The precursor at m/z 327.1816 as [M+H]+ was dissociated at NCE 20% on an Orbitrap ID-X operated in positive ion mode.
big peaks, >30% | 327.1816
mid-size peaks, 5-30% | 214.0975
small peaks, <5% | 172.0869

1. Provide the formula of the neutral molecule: C18H22N4O2
2. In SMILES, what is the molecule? O=C(C1CN(c2cnc3ccccc3n2)CCO1)N1CCCCC1
